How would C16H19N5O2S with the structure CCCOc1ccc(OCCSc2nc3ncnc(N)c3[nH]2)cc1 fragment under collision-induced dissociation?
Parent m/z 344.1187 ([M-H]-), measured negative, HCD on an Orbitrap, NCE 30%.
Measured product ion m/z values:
ProductMz & Abund \\
108.0210 & 75 \\
151.0756 & 33 \\
166.0184 & 5 \\
192.0339 & 100 \\
